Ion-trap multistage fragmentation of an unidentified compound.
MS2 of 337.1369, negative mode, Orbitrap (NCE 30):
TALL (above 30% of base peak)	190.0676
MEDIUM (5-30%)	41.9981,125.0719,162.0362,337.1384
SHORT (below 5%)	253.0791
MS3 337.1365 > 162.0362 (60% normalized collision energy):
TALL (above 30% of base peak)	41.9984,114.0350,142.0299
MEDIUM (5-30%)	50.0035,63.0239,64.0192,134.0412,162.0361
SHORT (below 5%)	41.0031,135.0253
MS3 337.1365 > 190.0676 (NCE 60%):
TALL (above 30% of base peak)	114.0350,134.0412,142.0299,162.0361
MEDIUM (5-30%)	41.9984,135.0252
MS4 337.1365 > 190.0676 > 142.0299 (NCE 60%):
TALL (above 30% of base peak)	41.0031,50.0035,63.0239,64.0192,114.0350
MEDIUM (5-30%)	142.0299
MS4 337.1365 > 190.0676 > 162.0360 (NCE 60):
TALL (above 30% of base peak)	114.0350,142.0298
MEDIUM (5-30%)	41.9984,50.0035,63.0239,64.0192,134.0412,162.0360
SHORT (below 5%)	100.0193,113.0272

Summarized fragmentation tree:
C17H19F2N2O3- -(C8H14FNO2)-> C9H5FNO-
C17H19F2N2O3- -(C6H10FNO2)-> C11H9FNO- -(C2H5F)-> C9H4NO-
C17H19F2N2O3- -(C6H10FNO2)-> C11H9FNO- -(C2H4)-> C9H5FNO-
1. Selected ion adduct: [M-H]-
2. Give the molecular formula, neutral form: C17H20F2N2O3
3. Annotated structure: NC(=O)C1(O)CCN(C(=O)C2(c3ccc(F)cc3F)CCC2)CC1
